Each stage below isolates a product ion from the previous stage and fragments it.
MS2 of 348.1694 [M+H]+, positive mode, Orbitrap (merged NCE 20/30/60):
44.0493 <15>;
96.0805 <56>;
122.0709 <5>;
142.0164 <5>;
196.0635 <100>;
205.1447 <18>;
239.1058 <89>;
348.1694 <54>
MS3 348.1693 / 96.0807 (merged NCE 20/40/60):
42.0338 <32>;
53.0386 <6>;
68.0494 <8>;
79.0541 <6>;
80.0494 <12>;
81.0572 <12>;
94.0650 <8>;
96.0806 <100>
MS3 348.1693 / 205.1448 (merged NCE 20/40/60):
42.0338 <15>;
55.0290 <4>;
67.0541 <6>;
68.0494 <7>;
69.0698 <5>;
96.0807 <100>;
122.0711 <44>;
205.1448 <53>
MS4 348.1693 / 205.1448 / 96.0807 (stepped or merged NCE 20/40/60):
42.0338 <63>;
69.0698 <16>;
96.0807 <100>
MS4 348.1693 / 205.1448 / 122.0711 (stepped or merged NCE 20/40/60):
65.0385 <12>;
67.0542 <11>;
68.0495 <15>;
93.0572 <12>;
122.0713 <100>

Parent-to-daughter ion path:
C16H23ClN7+, minus C10H13ClN6 gives C6H10N+
C16H23ClN7+, minus C5H6ClN3 gives C11H17N4+, minus C5H7N3 gives C6H10N+
C16H23ClN7+, minus C5H6ClN3 gives C11H17N4+, minus C5H9N gives C6H8N3+
Empirical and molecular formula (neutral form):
C16H22ClN7
Suggested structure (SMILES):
CN(c1ncc(Cl)cn1)C1CCN(Cc2nnc3n2CCC3)CC1
